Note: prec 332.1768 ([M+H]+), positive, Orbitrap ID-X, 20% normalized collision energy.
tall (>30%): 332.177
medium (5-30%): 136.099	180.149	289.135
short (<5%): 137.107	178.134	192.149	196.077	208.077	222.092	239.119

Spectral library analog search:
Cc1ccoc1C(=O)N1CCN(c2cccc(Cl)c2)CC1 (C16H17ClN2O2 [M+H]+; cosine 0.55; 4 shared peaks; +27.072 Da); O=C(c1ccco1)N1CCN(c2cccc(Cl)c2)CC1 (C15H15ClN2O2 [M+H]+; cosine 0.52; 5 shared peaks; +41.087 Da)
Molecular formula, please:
C18H22FN3O2
Fragment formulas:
289.135 C16H18FN2O2+; 180.149 C10H18N3+; 136.099 C8H12N2+
What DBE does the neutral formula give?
9
Substructures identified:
amide, tertiary amine, nitrile, benzene ring, piperazine, aryl fluoride
Canonical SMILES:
N#CC1CCC(N2CCN(C(=O)COc3ccc(F)cc3)CC2)C1
